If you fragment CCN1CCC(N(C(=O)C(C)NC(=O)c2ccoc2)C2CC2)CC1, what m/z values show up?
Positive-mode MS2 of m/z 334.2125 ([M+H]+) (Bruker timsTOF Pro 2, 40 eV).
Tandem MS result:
m=84.0816;h=18 m=95.0135;h=50 m=110.0973;h=3 m=112.1127;h=100 m=138.0556;h=15
CCS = 174.9
